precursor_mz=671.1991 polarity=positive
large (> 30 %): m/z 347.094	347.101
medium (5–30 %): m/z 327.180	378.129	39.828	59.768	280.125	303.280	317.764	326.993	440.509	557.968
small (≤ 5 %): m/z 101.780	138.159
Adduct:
[2M+Na]+
Monoisotopic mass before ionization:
324.1045
Chemical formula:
C17H16N4OS
Major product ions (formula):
347.094 C17H16N4NaOS+
MS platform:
Bruker timsTOF Pro 2
Energy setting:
40 eV
Collision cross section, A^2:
245.4
